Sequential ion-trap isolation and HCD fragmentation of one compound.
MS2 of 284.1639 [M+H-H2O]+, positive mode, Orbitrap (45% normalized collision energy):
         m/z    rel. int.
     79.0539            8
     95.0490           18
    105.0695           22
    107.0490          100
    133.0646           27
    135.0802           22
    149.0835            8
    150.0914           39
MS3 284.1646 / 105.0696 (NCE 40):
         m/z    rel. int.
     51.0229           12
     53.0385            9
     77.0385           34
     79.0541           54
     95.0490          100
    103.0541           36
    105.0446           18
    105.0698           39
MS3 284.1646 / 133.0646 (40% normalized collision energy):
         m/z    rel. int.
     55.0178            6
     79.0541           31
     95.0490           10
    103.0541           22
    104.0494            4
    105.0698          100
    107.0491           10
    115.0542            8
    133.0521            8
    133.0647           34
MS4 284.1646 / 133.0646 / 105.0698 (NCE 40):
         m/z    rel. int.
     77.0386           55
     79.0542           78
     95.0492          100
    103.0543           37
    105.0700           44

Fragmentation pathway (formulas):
C18H22NO2+, minus C10H13NO2 gives C8H9+
C18H22NO2+, minus C9H13NO gives C9H9O+, minus CO gives C8H9+
{"formula": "C18H23NO3", "smiles": "CC(COc1ccccc1)NC(C)C(O)c1ccc(O)cc1", "name": "isoxsuprine"}
